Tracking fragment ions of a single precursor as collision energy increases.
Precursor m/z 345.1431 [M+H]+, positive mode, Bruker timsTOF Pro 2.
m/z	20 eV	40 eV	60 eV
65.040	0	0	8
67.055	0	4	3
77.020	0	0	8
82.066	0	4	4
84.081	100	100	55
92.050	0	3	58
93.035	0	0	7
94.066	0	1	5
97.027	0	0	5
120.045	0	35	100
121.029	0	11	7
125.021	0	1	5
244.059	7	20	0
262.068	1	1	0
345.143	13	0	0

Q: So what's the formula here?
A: C16H19F3N2O3
Q: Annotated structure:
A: O=C(CCC(F)(F)F)Nc1ccc(C(=O)OC2CCNCC2)cc1
